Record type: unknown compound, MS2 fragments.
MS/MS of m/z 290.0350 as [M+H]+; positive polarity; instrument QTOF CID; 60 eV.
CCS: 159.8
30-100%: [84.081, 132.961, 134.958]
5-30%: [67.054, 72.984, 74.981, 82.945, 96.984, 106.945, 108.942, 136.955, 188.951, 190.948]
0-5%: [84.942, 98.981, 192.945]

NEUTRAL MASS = 289.0272
PRECURSOR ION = C12H14Cl2NO3+
FRAGMENTS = 188.951 C7H3Cl2O2+, 132.961 C5H3Cl2+, 96.984 C5H2Cl+, 84.081 C5H10N+, 67.054 C5H7+
FORMULA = C12H13Cl2NO3
SMILES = O=C(NC1CCCC1O)c1cc(Cl)cc(Cl)c1O
NAME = 3,5-dichloro-2-hydroxy-N-[(1S,2S)-2-hydroxycyclopentyl]benzamide
